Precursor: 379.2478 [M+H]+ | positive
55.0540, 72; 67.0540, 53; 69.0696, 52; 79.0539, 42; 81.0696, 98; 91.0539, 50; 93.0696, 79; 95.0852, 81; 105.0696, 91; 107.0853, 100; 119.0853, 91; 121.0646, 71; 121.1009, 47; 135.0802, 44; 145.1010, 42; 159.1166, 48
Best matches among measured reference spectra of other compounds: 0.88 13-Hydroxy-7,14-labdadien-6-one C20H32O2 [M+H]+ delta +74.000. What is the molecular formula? C22H34O5. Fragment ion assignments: 119.0853 C9H11+, 107.0853 C8H11+, 105.0696 C8H9+, 95.0852 C7H11+, 81.0696 C6H9+. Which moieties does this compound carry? carboxylic acid, ester, ketone. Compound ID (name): 5-[5-(acetyloxymethyl)-1,2,4a-trimethyl-7-oxo-3,4,8,8a-tetrahydro-2H-naphthalen-1-yl]-3-methylpentanoic acid. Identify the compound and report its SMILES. CC(=O)OCC1=CC(=O)CC2C1(C)CCC(C)C2(C)CCC(C)CC(=O)O. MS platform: Orbitrap ID-X. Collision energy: NCE 60.
